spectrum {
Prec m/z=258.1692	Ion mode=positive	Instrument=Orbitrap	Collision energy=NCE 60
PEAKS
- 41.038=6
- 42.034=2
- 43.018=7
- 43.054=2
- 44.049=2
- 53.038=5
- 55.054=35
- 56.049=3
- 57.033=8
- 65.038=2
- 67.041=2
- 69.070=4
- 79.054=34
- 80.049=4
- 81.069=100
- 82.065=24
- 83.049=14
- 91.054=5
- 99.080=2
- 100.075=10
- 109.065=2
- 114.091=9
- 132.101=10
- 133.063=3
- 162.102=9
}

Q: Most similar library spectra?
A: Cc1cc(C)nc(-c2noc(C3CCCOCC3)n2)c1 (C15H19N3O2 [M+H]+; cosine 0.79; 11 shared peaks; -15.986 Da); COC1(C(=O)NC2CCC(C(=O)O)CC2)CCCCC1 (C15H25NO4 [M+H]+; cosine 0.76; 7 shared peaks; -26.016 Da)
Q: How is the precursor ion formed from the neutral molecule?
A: [M+H]+
Q: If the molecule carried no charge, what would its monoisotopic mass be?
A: 257.1627
Q: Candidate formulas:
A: C14H24FNS (+2.2 ppm), C13H23NO4 (-3.1 ppm)
Q: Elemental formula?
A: C13H23NO4
Q: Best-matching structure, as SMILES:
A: COC1CC(CO)N(C(=O)C2CCCOCC2)C1
